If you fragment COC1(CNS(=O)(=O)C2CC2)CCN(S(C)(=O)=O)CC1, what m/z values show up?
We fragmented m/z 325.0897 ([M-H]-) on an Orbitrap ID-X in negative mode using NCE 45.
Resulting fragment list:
63.962 / 160 = O2S-, 78.985 / 591 = CH3O2S-, 79.981 / 49 = H2NO2S-, 93.996 / 999 = CH4NO2S-, 100.953 / 57, 105.001 / 498 = C3H5O2S-, 120.012 / 605 = C3H6NO2S-, 172.044 / 59 = C7H10NO2S-, 186.059 / 59 = C8H12NO2S-, 215.086 / 322 = C9H15N2O2S-, 247.112 / 996 = C10H19N2O3S-, 293.064 / 78 = C10H17N2O4S2-
